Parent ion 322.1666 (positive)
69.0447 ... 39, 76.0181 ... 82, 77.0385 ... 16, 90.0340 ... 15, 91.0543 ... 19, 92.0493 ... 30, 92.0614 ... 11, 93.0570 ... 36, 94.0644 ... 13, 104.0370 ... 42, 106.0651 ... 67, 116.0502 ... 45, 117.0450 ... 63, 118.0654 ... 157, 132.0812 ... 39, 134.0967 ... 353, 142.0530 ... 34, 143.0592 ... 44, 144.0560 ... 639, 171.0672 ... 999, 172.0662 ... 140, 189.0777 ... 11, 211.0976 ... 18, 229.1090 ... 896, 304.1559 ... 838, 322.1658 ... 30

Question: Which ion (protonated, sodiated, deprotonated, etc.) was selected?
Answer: [M+H]+
Question: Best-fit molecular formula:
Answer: C18H19N5O
Question: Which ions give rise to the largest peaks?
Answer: 304.1559 C18H18N5+; 229.1090 C12H13N4O+; 171.0672 C9H7N4+; 144.0560 C8H6N3+; 134.0967 C9H12N+
Question: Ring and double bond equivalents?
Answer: 12
Question: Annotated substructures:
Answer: amide, aniline nitrogen, benzene ring, pyridine, pyrazole
Question: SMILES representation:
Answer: CC(CNc1ccccc1)NC(=O)c1cc(-n2cccn2)ccn1
Question: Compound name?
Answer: N-[1-(phenylamino)propan-2-yl]-4-(1H-pyrazol-1-yl)pyridine-2-carboxamide
Question: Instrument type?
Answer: Bruker timsTOF Pro 2
Question: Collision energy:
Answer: 20/40/60 eV combined
Question: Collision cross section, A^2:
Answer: 182.2
